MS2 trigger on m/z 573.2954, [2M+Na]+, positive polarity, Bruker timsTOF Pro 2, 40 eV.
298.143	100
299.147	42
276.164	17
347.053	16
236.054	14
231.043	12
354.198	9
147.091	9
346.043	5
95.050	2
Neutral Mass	275.1521
Formula	C16H21NO3
Groups	ester; amide; benzene ring
Smiles	CCOC(=O)CCC(=O)NC1(C)Cc2ccccc2C1
